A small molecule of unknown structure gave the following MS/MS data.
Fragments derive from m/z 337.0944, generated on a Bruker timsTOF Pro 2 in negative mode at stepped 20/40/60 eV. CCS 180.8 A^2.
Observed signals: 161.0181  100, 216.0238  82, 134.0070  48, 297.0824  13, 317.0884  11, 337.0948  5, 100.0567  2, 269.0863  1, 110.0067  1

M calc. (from [M-H]-): 337.0944 + 1.0073 = 338.1017 Da
Of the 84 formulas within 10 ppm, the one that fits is C15H16F2N4OS (+1.1 ppm, RDBE 9).
Formulas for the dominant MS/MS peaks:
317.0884 C15H14FN4OS-, loss of hydrogen fluoride (FH)
297.0824 C15H13N4OS-, loss of F2H2
216.0238 C10H6N3OS-, loss of C5H9F2N
161.0181 C8H5N2S-, loss of C7H10F2N2O
Substructures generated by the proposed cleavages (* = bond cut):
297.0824 *C(*)C1CCCN1C(=O)NCc1nc(-c2ccncc2)cs1
216.0238 *C(=O)NCc1nc(-c2ccncc2)cs1
161.0181 *c1nc(-c2ccncc2)cs1
Pretty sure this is O=C(NCc1nc(-c2ccncc2)cs1)N1CCCC1C(F)F - formula checks out as C15H16F2N4OS.
